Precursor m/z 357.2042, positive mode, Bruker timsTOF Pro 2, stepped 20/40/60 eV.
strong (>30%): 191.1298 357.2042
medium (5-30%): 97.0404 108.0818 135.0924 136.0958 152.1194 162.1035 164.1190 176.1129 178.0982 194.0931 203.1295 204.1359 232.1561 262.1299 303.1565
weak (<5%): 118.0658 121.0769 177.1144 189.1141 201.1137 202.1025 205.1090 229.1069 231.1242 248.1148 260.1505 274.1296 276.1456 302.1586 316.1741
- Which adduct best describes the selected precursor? [M+H]+
- Neutral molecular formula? C18H24N6O2
- Molecule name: 1-(but-2-en-1-yl)-8-(3,5-diethyl-1H-pyrazol-1-yl)-3,7-dimethyl-2,3,6,7-tetrahydro-1H-purine-2,6-dione
- Structure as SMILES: CC=CCn1c(=O)c2c(nc(-n3nc(CC)cc3CC)n2C)n(C)c1=O
